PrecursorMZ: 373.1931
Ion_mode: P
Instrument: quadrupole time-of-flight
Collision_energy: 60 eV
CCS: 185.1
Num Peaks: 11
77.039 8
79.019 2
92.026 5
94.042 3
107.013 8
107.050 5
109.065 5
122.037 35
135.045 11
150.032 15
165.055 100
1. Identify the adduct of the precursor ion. [M+H]+
2. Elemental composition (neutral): C21H25FN2O3
3. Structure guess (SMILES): COc1ccc(C(=O)N2CCC(NCc3ccccc3F)CC2)c(OC)c1
